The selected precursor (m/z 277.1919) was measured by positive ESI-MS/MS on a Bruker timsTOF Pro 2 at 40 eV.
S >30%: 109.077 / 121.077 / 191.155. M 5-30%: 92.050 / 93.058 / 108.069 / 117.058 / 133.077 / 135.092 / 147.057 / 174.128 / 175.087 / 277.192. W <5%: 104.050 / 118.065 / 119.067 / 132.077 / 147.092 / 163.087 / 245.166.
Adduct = [M+H]+
Precursor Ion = C16H25N2O2+
Formula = C16H24N2O2
Rdbe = 6
Smiles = COCCC(=O)Nc1cccc(N2CCCCCC2)c1
